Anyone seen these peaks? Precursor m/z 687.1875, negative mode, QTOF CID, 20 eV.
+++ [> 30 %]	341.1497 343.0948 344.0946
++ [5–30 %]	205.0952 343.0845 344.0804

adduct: [2M-H]-
formula: C15H15F3N2O4
smiles: c1cc(C(=O)O)ccc1C(=O)NC1CCCN(CC(F)(F)F)C1=O
